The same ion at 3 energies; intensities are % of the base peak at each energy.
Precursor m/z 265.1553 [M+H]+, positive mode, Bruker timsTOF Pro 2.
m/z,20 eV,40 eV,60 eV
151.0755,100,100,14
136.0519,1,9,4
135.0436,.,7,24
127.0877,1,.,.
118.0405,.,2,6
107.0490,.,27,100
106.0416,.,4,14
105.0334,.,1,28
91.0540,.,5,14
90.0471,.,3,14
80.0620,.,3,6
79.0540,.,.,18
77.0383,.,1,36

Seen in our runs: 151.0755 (C9H11O2+) tops the low-energy scan, 107.0490 (C7H7O+) tops the high-energy scan.
1. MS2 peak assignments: 151.0755 C9H11O2+; 135.0436 C8H7O2+; 107.0490 C7H7O+; 106.0416 C7H6O+; 105.0334 C7H5O+; 91.0540 C7H7+; 90.0471 C7H6+; 79.0540 C6H7+
2. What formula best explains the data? C14H20N2O3
3. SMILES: COc1ccc(CNC(=O)NCC2CC2)cc1OC
